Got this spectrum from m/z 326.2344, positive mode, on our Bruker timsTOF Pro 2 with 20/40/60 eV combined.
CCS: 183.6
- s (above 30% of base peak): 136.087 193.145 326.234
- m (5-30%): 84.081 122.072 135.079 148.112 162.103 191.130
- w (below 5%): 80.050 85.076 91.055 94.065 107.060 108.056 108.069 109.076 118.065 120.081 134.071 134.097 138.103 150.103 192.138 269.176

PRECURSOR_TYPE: [M+H]+
Molecular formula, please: C19H27N5
Putative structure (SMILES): CCN(Cc1cnc(N2CCN(C)CC2)nc1)c1ccccc1C
